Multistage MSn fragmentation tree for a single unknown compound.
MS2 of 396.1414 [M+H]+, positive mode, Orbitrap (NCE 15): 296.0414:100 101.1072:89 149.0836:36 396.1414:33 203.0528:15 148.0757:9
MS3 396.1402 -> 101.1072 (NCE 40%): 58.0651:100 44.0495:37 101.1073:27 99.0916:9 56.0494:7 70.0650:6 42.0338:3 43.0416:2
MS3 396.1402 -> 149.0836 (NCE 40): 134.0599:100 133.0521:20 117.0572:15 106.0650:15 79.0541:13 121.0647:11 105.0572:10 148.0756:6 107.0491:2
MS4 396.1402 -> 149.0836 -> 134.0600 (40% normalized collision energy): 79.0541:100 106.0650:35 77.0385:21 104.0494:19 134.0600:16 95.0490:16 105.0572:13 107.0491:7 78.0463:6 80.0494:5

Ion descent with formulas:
C18H26N3O3S2+ -(C13H13NO3S2)-> C5H13N2+
C18H26N3O3S2+ -(C9H15N2O2S2)-> C9H11NO+ -(CH3)-> C8H8NO+
Formula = C18H25N3O3S2
Smiles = COc1ccc(C(CNS(=O)(=O)c2cccs2)N2CCN(C)CC2)cc1
